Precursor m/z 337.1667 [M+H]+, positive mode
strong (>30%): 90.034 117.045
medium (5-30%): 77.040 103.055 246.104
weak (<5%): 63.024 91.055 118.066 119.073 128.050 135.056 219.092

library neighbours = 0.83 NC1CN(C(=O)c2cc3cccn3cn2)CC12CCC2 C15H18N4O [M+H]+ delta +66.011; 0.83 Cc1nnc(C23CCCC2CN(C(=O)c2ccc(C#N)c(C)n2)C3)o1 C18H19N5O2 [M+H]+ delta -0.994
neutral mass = 336.1586
formula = C19H20N4O2
fragments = 117.045 C7H5N2+, 103.055 C8H7+, 90.034 C6H4N+
smiles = Cc1nc(C(=O)NC(Cc2ccccc2)C(=O)N(C)C)ccc1C#N
instrument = Bruker timsTOF Pro 2
collision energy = 60 eV
ccs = 182.4
